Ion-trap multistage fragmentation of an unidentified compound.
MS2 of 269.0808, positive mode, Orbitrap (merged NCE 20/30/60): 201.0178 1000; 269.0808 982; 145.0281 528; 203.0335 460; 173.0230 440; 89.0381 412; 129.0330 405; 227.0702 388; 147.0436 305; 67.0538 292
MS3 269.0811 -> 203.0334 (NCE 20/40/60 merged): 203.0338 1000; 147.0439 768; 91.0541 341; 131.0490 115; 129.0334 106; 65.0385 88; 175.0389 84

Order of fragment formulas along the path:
C16H13O4+ -(C5H6)-> C11H7O4+
Identify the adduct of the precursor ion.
[M+H-2H2O]+
Suggest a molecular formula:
C16H16O6
Proposed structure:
CC(C)(O)C(O)COc1c2occc2cc2ccc(=O)oc12
Annotated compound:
Heraclenol
It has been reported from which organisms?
Skimmia laureola, Rhadinothamnus rudis, Metrodorea flavida, Decatropis bicolor and 7 more
